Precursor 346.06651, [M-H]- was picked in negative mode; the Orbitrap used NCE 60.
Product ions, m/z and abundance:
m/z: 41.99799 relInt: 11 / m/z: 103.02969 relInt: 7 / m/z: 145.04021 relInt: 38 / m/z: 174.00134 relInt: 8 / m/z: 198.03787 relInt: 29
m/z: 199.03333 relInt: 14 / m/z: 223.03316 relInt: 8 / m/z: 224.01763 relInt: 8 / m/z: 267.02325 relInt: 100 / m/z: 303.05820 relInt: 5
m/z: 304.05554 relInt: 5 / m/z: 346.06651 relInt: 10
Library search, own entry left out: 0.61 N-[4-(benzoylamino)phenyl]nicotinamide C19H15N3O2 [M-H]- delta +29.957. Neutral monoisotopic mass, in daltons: 347.0728. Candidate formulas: C19H13N3O2S (+2.7 ppm), C9H20ClFN5O2PS (-2.9 ppm), C10H17Cl2F2N5O2 (+3.0 ppm), C17H15FNO4P (+4.4 ppm); 52 CHNOPSFCl formulas within 5 ppm. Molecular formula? C19H13N3O2S. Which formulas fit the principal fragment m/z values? 267.02325 C14H7N2O2S-; 224.01763 C13H6NOS-; 223.03316 C13H7N2S-; 198.03787 C12H8NS-; 41.99799 CNO-. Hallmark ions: 41.99799 = cyanate. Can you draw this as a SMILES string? O=C(Nc1ccc(-c2nc3ccccc3s2)c(O)c1)c1cccnc1.
